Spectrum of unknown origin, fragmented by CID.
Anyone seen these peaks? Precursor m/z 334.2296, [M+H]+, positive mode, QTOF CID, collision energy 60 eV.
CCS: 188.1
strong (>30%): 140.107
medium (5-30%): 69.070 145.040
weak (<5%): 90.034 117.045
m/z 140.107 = C8H14NO+
Which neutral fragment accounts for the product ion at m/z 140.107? C11H15FN2
Molecular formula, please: C19H28FN3O
Compute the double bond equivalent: 7
Which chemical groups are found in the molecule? amide, tertiary amine, aniline nitrogen, benzene ring, piperidine, aryl fluoride
Report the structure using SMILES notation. O=C(NCCN1CCC(Nc2ccccc2F)CC1)C1CCCC1
